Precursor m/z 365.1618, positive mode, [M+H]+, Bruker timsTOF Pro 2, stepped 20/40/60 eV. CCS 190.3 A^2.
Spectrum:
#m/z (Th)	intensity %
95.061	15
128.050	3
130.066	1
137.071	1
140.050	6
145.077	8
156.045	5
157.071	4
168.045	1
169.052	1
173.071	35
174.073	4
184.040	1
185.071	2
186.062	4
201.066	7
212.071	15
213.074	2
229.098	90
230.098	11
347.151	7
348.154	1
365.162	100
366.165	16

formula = C20H20N4O3
smiles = Cn1cc(CCC(=O)Nc2cccc(-c3ccc4c(c3)OCCO4)n2)cn1
